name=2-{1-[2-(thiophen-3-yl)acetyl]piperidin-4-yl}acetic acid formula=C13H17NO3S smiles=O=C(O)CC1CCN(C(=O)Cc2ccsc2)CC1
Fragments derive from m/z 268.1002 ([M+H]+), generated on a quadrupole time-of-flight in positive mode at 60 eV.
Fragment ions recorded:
HIGH: [97.0113 82.0659]
MID: [85.0654 81.0705 80.0496 79.0550 77.0396]
LOW: [98.0967 96.0818 83.0500]
CCS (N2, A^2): 161.1
